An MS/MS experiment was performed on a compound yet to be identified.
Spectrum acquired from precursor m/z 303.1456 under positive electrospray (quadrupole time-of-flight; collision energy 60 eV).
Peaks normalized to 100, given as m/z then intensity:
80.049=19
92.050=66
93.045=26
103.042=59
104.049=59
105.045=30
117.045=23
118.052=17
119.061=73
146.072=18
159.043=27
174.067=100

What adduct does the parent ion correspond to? [M+H]+. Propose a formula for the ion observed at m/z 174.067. C9H8N3O+. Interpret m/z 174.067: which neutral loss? C6H11NO2. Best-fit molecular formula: C15H18N4O3. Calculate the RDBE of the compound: 9. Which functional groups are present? carboxylic acid; amide; pyrazole. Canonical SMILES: c1ccn(-c2c(C(=O)NC3CCC(C(=O)O)C3)cnn2C)c1.
